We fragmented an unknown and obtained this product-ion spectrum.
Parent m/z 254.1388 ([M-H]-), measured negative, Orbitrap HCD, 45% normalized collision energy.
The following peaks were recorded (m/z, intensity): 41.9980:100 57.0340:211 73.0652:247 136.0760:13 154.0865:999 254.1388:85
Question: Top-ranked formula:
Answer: C13H21NO4
Question: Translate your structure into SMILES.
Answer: CC(C)(C)OC(=O)N1CC2CCCC2(C(=O)O)C1
